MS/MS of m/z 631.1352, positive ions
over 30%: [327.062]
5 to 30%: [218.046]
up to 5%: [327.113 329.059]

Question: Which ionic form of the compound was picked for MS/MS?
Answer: [2M+Na]+
Question: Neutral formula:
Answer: C14H13ClN4O2
Question: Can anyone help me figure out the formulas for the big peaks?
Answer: 218.046 C9H10ClN3Na+
Question: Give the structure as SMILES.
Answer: CCn1c(NC(=O)Cc2ccon2)nc2cc(Cl)ccc21
Question: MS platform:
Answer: Bruker timsTOF Pro 2
Question: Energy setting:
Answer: 40 eV
Question: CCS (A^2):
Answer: 234.7
